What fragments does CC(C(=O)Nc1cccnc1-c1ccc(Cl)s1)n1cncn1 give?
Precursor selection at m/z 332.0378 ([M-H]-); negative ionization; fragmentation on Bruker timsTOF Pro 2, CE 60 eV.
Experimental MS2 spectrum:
173.017|100 <C9H5N2S->, 172.010|81 <C9H4N2S->, 141.046|51, 68.024|45 <C2H2N3->, 198.997|34 <C10H3N2OS->, 167.062|11, 127.030|11 <C8H3N2->, 169.995|10, 171.003|10 <C9H3N2S->, 199.034|10 <C11H7N2S->, 226.019|7
